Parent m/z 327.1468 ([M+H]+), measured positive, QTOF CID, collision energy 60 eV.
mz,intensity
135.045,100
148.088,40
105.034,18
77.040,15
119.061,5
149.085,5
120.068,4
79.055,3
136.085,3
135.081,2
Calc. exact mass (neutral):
326.1379
Any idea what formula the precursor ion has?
C17H19N4O3+
Exercise: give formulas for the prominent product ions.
148.088 C8H10N3+, 135.045 C8H7O2+, 120.068 C7H8N2+, 119.061 C7H7N2+, 105.034 C7H5O+, 79.055 C6H7+, 77.040 C6H5+
Ion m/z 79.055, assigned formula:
C6H7+
m/z 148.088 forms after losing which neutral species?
C9H9NO3
Elemental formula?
C17H18N4O3
Sum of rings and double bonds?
11
Assigned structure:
O=C(CN1CCc2cncnc2C1)NCc1ccc2c(c1)OCO2
